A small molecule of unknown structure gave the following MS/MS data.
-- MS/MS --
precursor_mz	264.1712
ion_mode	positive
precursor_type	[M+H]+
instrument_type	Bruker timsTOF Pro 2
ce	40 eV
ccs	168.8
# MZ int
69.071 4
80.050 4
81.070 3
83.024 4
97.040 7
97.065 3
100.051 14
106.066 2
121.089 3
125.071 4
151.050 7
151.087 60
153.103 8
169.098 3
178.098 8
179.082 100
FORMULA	C14H21N3O2
SMILES	C1CCC1Cc1nc(CC(=O)NC2CCCC2)no1
